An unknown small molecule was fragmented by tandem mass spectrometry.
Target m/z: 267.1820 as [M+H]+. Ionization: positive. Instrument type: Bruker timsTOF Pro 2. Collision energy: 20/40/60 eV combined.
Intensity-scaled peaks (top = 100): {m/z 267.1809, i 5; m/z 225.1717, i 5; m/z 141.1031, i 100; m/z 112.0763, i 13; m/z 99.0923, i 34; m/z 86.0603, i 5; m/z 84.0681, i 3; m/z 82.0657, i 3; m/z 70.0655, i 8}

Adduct [M+H]+ -> M = 267.1820 - 1.0073 = 266.1747 Da
Formula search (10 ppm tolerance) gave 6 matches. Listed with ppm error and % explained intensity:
C13H22N4O2 +1.7 ppm, 100%
C10H23FN4O3 -2.6 ppm, 32%
C11H27N2O3P -4.5 ppm, 32%
The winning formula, C13H22N4O2, shows a +1.7 ppm deviation and RDBE 5.
Fragment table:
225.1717 C11H21N4O+, loss of ketene (C2H2O)
141.1031 C7H13N2O+, loss of C6H10N2O
112.0763 C6H10NO+, loss of C7H13N3O
99.0923 C5H11N2+, loss of C8H12N2O2
70.0655 C4H8N+, loss of C9H15N3O2
Substructures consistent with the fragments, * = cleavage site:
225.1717 *N1CCN(Cc2nnc(C(C)(C)C)o2)CC1
141.1031 *CN1CCN(C(C)=O)CC1
112.0763 *CCN(CC*)C(C)=O
99.0923 *CN1CCN(*)CC1
Record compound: 1-{4-[(5-tert-butyl-1,3,4-oxadiazol-2-yl)methyl]piperazin-1-yl}ethan-1-one [C13H22N4O2] CC(=O)N1CCN(Cc2nnc(C(C)(C)C)o2)CC1
